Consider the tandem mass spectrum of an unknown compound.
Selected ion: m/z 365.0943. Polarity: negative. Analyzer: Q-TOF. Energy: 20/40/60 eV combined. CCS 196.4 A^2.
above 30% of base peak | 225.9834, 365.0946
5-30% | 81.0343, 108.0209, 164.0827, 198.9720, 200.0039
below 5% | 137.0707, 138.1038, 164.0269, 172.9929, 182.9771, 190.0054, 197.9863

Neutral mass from [M-H]-: 365.0943 + 1.0073 = 366.1016 Da.
Mass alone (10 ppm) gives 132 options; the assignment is C17H20Cl2N4O, error +0.4 ppm, RDBE 9.
Peak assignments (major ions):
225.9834 C10H6Cl2NO-, loss of C7H13N3
200.0039 C9H8Cl2N-, loss of C8H11N3O
198.9720 C9H5Cl2O-, loss of C8H14N4
182.9771 C9H5Cl2-, loss of C8H14N4O
164.0827 C8H10N3O-, loss of C9H9Cl2N
164.0269 C9H7ClN-, loss of C8H12ClN3O
138.1038 C7H12N3-, loss of C10H7Cl2NO
108.0209 C4H2N3O-, loss of C13H17Cl2N
Structure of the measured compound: N-(1-tert-butyl-1H-pyrazol-4-yl)-5,7-dichloro-1,2,3,4-tetrahydroisoquinoline-2-carboxamide, C17H20Cl2N4O, C(C)(C)(C)n1cc(NC(=O)N2CCc3c(Cl)cc(Cl)cc3C2)cn1.
